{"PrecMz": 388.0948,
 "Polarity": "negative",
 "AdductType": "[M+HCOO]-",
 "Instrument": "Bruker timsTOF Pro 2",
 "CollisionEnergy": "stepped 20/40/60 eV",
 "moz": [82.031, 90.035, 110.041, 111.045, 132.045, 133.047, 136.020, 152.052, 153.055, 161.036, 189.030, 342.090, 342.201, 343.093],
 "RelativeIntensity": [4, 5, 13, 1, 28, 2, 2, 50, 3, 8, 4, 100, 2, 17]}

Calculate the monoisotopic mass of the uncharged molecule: 343.0968
The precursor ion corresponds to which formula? C18H15FN3O6-
Write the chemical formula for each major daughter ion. 342.090 C17H13FN3O4-; 189.030 C9H5N2O3-; 161.036 C8H5N2O2-; 152.052 C8H7FNO-; 132.045 C8H6NO-; 110.041 C6H5FN-; 90.035 C6H4N-
Empirical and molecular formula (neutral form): C17H14FN3O4
How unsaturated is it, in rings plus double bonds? 12
Substructure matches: amide, benzene ring, aryl fluoride
Structural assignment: CC(=O)Nc1ccc(F)c(C(=O)Nc2ccc3c(c2)oc(=O)n3C)c1
What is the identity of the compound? 5-acetamido-2-fluoro-N-(3-methyl-2-oxo-2,3-dihydro-1,3-benzoxazol-6-yl)benzamide
